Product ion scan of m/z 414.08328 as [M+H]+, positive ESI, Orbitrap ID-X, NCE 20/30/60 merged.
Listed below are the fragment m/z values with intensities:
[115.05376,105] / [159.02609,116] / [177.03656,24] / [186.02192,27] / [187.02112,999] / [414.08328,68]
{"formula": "C21H19NO4S2", "smiles": "COc1ccc(S(=O)(=O)C2CN(C(=O)c3ccc(-c4cccs4)cc3)C2)cc1"}
